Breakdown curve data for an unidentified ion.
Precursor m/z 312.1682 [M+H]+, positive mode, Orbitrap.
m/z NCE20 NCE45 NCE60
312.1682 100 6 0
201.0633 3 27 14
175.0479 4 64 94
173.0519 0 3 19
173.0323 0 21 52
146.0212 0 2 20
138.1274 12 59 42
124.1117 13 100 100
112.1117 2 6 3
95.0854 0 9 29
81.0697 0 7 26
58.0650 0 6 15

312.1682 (C16H21F3N3+) is most intense at low collision energy but is overtaken by 124.1117 (C8H14N+) at high collision energy.
Fragments: 201.0633 C9H8F3N2+, 175.0479 C7H6F3N2+, 173.0323 C7H4F3N2+, 146.0212 C6H3F3N+, 138.1274 C9H16N+, 124.1117 C8H14N+, 95.0854 C7H11+, 81.0697 C6H9+
Formula: C16H20F3N3
Smiles: C12CCCC1CN(C1CN(c3ccnc(C(F)(F)F)c3)C1)C2
